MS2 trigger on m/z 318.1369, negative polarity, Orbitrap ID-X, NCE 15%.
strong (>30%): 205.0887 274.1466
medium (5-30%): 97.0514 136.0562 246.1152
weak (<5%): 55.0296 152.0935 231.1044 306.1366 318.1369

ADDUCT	[M-H]-
FORMULA	C15H18FN5O2
SMILES	Cn1cnnc1N1CCN(C(C(=O)O)c2ccc(F)cc2)CC1
